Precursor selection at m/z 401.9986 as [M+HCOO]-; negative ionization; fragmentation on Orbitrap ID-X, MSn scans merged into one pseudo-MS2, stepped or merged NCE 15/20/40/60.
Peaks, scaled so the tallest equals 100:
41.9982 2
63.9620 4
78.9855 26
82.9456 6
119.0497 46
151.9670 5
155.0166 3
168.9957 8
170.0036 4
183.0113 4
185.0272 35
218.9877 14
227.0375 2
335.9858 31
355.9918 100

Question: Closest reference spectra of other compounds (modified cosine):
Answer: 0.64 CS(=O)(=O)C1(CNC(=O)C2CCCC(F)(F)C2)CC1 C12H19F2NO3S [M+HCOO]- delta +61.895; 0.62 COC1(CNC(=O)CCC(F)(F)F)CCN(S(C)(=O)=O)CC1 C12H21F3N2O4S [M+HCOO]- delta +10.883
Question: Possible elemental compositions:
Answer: C9H2F3N9O2S (-0.1 ppm), C12H14Cl2FNO4S (-0.2 ppm), C8H12ClF4N3O2S2 (+2.3 ppm), C8H12ClF3NO7P (+3.4 ppm); 71 CHNOPSFCl formulas within 5 ppm
Question: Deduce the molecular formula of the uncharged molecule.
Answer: C12H14Cl2FNO4S
Question: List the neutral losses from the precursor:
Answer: CH2O2 (formic acid from the adduct) to 355.9918
Question: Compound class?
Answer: Benzenoids > Benzene and substituted derivatives > Benzenesulfonyl compounds
Question: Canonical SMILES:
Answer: CS(=O)(=O)c1ccc(C(O)C(CF)NC(=O)C(Cl)Cl)cc1
Question: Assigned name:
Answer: Florfenicol
